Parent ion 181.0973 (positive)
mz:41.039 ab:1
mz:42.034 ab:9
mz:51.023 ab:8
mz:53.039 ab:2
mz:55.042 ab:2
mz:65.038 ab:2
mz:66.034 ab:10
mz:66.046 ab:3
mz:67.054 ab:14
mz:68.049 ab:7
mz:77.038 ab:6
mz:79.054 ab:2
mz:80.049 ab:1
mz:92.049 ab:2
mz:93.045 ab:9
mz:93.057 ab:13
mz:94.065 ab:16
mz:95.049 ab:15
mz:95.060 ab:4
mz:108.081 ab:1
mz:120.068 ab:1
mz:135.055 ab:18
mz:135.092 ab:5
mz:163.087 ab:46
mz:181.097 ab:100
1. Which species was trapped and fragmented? [M+H]+
2. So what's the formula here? C9H12N2O2
3. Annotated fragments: 163.087 C9H11N2O+; 135.092 C8H11N2+; 135.055 C7H7N2O+; 93.057 C6H7N+; 93.045 C5H5N2+
4. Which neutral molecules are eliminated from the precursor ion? H2O (water) to 163.087; CH2O2 (formic acid (or H2O + CO)) to 135.092
5. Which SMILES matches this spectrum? Cn1nc(C(=O)O)c2c1CCCC2
6. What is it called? 1-METHYL-4,5,6,7-TETRAHYDRO-1H-INDAZOLE-3-CARBOXYLIC ACID
7. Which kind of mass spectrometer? Orbitrap ID-X, MSn scans merged into one pseudo-MS2
8. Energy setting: stepped or merged NCE 20/40/45/60
